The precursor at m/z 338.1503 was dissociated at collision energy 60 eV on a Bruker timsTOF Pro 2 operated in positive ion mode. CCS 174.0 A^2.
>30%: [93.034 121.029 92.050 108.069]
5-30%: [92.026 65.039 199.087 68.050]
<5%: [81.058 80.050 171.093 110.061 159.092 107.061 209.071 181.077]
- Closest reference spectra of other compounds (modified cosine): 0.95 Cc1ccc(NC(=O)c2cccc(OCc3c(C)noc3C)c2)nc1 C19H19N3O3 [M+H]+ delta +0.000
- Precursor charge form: [M+H]+
- Formula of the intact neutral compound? C19H19N3O3
- Name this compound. 3-[(3,5-dimethyl-1,2-oxazol-4-yl)methoxy]-N-(3-methylpyridin-2-yl)benzamide
- Tentative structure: Cc1cccnc1NC(=O)c1cccc(OCc2c(C)noc2C)c1
